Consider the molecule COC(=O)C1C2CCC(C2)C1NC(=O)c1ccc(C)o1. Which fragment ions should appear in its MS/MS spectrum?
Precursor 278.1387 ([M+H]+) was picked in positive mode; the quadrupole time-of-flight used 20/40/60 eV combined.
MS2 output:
65.0388 / 7
91.0546 / 6
93.0337 / 44
93.0702 / 7
109.0288 / 51
121.0652 / 93
126.0554 / 6
246.1130 / 100
CCS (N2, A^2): 162.8
